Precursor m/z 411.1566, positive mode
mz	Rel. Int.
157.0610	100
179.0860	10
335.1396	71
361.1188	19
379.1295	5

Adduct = [M+H]+
Neutral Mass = 410.1478
Candidate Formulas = C16H30ClF3O4S (-3.0 ppm), C22H22N2O6 (+3.7 ppm), C11H26F3N6O3PS (+4.0 ppm); 85 CHNOPSFCl formulas within 5 ppm
Formula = C22H22N2O6
Precursor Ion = C22H23N2O6+
Groups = carboxylic acid; methoxy; benzene ring; pyrimidine
Smiles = c1cccc(C(OC)(c2ccccc2)C(Oc2nc(OC)cc(OC)n2)C(=O)O)c1
Name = Darusentan
Instrument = Orbitrap ID-X
Collision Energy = 20% (normalized)
